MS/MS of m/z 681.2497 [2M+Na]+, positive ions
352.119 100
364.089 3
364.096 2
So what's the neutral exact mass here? 329.1288
Neutral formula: C16H16FN5O2
Instrument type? Bruker timsTOF Pro 2
Which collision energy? stepped 20/40/60 eV
